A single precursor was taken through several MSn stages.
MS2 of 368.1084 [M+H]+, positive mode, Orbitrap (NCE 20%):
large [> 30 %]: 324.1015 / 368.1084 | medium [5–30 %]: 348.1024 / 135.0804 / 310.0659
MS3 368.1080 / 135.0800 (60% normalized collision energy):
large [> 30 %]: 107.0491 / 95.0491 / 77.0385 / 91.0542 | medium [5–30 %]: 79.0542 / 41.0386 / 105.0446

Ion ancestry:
C17H15BF4NO3+, minus C8H4BF4NO2 gives C9H11O+
Formula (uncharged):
C17H14BF4NO3
Structural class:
Benzenoids > Benzene and substituted derivatives > Trifluoromethylbenzenes
Propose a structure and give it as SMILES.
CC1(C)OB(O)c2cc(NC(=O)c3ccc(F)cc3C(F)(F)F)ccc21
Identify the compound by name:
Acoziborole
